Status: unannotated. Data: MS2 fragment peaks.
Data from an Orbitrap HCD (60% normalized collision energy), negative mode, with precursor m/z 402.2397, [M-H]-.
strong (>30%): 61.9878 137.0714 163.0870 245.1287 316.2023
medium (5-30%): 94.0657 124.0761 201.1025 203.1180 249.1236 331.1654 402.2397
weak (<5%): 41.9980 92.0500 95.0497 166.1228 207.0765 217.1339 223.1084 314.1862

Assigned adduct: [M-H]-. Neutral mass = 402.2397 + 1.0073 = 403.2470 Da.
Accurate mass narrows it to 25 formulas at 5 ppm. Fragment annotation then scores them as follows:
C22H33N3O4 -0.3 ppm, 100%
C16H34N7O3P +2.2 ppm, 87%
C15H30FN9O3 +3.5 ppm, 85%
Given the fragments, C22H33N3O4 is the most plausible formula (-0.3 ppm; RDBE 8).
Proposed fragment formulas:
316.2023 C18H26N3O2-, loss of C4H6O2
249.1236 C13H17N2O3-, loss of C9H15NO
245.1287 C14H17N2O2-, loss of C8H15NO2
163.0870 C9H11N2O-, loss of C13H21NO3
137.0714 C7H9N2O-, loss of C15H23NO3
124.0761 C7H10NO-, loss of C15H22N2O3
94.0657 C6H8N-, loss of C16H24N2O4
The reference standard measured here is PROPAN-2-YL 2,4-DIMETHYL-5-{4-[2-OXO-2-(PYRROLIDIN-1-YL)ETHYL]PIPERIDINE-1-CARBONYL}-1H-PYRROLE-3-CARBOXYLATE, C22H33N3O4, Cc1[nH]c(C(=O)N2CCC(CC(=O)N3CCCC3)CC2)c(C)c1C(=O)OC(C)C.
